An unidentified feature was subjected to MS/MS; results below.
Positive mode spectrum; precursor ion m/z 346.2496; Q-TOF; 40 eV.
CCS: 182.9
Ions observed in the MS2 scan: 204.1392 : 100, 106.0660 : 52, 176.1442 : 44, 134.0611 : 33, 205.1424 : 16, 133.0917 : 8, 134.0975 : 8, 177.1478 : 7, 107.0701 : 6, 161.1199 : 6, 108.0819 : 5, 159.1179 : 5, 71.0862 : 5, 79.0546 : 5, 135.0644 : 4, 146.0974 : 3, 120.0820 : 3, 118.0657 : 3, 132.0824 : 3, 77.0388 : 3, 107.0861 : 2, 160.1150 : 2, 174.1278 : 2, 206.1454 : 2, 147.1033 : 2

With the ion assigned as [M+H]+, the free molecule has mass 346.2496 - 1.0073 = 345.2423.
Even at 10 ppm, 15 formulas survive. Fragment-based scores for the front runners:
C20H31N3O2 +2.0 ppm, 90%
C13H28FN9O +6.5 ppm, 52%
C15H29F2N7 -8.5 ppm, 71%
C16H27N9 +9.8 ppm, 76%
Result: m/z 134.0611 explained (C8H8NO+, C20H31N3O2); not explained (C16H27N9).
The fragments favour C20H31N3O2 (+2.0 ppm; RDBE 7).
Here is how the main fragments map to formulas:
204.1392 C13H18NO+, loss of C7H14N2O
176.1442 C12H18N+, loss of C8H14N2O2
161.1199 C11H15N+, loss of C9H17N2O2
134.0975 C9H12N+, loss of C11H20N2O2
134.0611 C8H8NO+, loss of C12H24N2O
108.0819 C7H10N+, loss of C13H22N2O2
106.0660 C7H8N+, loss of C13H24N2O2
Structure: CC(=O)NC1CCCN(C(=O)c2cccc(NC(C)C(C)C)c2C)C1 (C20H31N3O2).
